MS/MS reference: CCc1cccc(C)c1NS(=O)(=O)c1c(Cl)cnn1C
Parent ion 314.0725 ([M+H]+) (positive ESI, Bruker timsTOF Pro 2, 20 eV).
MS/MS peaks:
mz=117.0220 int=154 C4H6ClN2+; mz=119.0737 int=41 C8H9N+; mz=134.0970 int=883 C9H12N+; mz=180.9840 int=65; mz=221.0720 int=104; mz=222.0795 int=114; mz=223.0969 int=64; mz=235.0872 int=25; mz=250.1110 int=999; mz=314.0731 int=686 C13H17ClN3O2S+
Collision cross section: 167.2
